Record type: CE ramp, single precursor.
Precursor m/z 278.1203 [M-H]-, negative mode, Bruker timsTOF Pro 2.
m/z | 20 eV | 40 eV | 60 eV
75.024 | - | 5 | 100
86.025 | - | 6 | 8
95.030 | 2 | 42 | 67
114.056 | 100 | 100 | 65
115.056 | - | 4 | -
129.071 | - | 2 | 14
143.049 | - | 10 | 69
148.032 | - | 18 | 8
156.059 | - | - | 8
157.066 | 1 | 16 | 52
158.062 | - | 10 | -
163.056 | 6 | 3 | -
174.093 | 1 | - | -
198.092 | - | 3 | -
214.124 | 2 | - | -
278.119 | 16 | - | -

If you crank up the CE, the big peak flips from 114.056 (C5H8NO2-) to 75.024 (C6H3-).
1. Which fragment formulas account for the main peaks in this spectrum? 148.032 C9H5FO-, 143.049 C10H7O-, 129.071 C10H9-, 114.056 C5H8NO2-, 95.030 C6H4F-, 75.024 C6H3-
2. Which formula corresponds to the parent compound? C15H18FNO3
3. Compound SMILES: CC(CC(=O)N(CC(=O)O)C1CC1)c1ccccc1F
